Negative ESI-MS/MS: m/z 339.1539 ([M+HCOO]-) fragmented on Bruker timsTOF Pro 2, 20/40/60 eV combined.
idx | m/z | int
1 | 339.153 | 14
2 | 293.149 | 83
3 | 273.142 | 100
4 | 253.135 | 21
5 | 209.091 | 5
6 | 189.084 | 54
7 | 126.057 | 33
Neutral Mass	294.1555
Formula	C13H21F3N2O2
Fragments	293.149 C13H20F3N2O2-, 273.142 C13H19F2N2O2-, 253.135 C13H18FN2O2-, 209.091 C8H12F3N2O-, 189.084 C8H11F2N2O-
Smiles	CC1(O)CC(NC(=O)NC(C2CCCC2)C(F)(F)F)C1
